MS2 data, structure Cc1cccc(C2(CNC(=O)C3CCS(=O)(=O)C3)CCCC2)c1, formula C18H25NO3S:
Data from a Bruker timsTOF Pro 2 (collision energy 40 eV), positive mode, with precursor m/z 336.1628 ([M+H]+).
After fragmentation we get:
S [> 30 %] | 105.0703 [C8H9+]
M [5–30 %] | 147.0116 [C5H7O3S+]; 129.0010 [C5H5O2S+]; 81.0702 [C6H9+]; 79.0546 [C6H7+]
W [≤ 5 %] | 131.0859 [C10H11+]; 103.0548 [C8H7+]; 77.0392 [C6H5+]
Collision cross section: 180.9
